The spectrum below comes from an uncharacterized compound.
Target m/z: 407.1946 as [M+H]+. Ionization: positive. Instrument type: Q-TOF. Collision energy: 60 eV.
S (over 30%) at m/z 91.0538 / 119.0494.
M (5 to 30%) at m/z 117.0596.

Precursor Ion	C22H26F3N2O2+
Diagnostic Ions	91.0538 = benzyl/tropylium
Formula	C22H25F3N2O2
Name	3-methyl-2-[(2-methylphenyl)formamido]-N-{1-[4-(trifluoromethyl)phenyl]ethyl}butanamide
Smiles	Cc1ccccc1C(=O)NC(C(=O)NC(C)c1ccc(C(F)(F)F)cc1)C(C)C
